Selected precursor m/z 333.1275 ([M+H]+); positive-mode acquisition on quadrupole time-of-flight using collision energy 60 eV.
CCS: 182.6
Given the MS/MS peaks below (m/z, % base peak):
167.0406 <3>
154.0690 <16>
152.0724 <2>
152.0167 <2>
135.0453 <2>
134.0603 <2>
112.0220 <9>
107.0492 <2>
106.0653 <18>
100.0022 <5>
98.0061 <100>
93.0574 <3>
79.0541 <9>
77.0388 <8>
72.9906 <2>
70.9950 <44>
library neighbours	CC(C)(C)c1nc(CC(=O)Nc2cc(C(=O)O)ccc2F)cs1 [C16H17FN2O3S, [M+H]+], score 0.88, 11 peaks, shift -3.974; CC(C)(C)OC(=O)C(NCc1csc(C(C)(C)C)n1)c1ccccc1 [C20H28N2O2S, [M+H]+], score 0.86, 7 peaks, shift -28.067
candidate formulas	C25H16O (+0.3 ppm), C17H20N2O3S (+2.3 ppm), C14H18F2N2O5 (+5.6 ppm), C22H20OS (-9.8 ppm); 74 CHNOPSFCl formulas within 10 ppm
formula	C17H20N2O3S
rdbe	9
smiles	c1(C(=O)O)ccc(C)c(NC(=O)Cc2csc(C(C)(C)C)n2)c1
